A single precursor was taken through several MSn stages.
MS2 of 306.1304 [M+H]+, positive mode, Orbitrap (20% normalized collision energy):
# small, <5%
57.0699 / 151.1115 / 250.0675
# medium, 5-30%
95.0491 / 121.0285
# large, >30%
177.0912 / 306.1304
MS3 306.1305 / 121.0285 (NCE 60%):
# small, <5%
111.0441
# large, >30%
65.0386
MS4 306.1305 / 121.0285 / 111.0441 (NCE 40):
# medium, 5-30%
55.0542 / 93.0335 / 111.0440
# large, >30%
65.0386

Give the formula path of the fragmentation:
C17H18F2NO2+, minus C10H13F2N gives C7H5O2+
Question: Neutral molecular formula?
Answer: C17H17F2NO2
Question: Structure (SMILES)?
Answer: c1(F)cc(F)ccc1NC(=O)c1ccc(OCCCC)cc1
